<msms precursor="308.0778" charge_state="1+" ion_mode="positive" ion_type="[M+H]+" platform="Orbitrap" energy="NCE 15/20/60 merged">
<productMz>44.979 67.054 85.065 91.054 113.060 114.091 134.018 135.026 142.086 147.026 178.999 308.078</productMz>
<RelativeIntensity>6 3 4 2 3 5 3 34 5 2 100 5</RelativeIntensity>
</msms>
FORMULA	C15H17NO2S2
SMILES	O=C(NCc1cc(-c2ccsc2)cs1)C1CCOCC1
